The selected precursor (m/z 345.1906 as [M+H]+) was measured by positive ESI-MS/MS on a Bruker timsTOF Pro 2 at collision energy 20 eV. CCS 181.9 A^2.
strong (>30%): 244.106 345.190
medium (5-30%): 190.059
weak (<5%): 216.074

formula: C16H23F3N4O
fragments: 244.106 C11H13F3N3+; 190.059 C7H7F3N3+
smiles: c1(C(F)(F)F)cc(C)nc(N2CCC(NC3CCOCC3)CC2)n1
